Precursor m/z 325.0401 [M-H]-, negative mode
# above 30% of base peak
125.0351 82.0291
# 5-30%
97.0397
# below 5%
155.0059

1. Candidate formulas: C14H12ClFN2O4 (+1.3 ppm), C14H14O7S (+4.1 ppm), C15H15FO3S2 (+8.3 ppm), C10H8ClFN8O2 (+9.5 ppm); 100 CHNOPSFCl formulas within 10 ppm
2. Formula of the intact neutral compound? C14H12ClFN2O4
3. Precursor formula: C14H11ClFN2O4-
4. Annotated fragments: 125.0351 C5H5N2O2-, 97.0397 C4H5N2O-, 82.0291 C4H4NO-
5. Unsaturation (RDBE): 9
6. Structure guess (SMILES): Cc1ocnc1C(=O)NC(CC(=O)O)c1ccc(Cl)c(F)c1
7. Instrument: Bruker timsTOF Pro 2
8. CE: 40 eV
9. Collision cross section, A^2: 174.5
